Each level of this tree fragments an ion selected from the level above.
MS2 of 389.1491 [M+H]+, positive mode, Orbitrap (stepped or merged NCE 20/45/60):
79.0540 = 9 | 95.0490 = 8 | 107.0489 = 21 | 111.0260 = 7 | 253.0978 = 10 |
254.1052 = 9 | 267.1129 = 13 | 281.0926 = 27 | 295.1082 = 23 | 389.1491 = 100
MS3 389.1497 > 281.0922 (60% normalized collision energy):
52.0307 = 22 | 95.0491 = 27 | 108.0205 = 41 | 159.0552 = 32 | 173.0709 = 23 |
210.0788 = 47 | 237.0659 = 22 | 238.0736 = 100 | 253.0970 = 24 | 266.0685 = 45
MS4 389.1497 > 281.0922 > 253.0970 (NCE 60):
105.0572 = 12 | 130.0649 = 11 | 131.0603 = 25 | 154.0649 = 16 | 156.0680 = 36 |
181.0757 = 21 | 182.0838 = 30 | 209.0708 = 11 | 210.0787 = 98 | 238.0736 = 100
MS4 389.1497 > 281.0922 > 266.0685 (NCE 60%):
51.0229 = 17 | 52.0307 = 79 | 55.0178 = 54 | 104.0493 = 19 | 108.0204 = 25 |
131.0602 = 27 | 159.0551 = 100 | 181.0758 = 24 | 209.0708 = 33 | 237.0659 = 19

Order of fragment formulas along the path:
C23H21N2O4+ -(C7H8O)-> C16H13N2O3+ -(CO)-> C15H13N2O2+
C23H21N2O4+ -(C7H8O)-> C16H13N2O3+ -(CH3)-> C15H10N2O3+
formula: C23H20N2O4
smiles: COc1ccc2oc(-c3cccc(NC(=O)COc4ccccc4)c3C)nc2c1
